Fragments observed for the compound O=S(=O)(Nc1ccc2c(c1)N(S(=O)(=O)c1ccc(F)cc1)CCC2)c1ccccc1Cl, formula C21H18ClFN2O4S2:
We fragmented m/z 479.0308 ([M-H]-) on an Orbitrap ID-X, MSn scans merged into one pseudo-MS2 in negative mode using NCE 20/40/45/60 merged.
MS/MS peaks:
95.030 20 C6H4F-
144.069 20 C9H8N2-
145.076 20 C9H9N2-
219.092 29
220.100 16
319.030 100
320.037 22
479.028 26 C21H17ClFN2O4S2-
